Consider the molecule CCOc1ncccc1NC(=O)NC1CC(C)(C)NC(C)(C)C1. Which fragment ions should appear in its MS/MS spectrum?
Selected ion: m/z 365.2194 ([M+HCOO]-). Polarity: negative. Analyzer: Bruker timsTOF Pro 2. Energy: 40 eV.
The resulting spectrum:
strong (>30%): 108.0326 109.0407 137.0721
weak (<5%): 135.0218
CCS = 268.0
